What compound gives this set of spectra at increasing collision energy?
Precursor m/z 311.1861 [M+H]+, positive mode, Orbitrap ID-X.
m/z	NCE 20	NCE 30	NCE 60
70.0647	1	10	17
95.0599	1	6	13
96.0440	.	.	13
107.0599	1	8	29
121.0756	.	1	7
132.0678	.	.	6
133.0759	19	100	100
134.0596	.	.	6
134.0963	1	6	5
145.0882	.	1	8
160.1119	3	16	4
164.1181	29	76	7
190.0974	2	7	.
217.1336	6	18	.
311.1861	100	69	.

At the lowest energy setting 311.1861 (C18H23N4O+) is the base peak; at the highest, 133.0759 (C8H9N2+) is.
Neutral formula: C18H22N4O
Proposed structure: Cc1ccc(NC(=O)N(C)C2CN(c3ccccn3)C2)cc1C
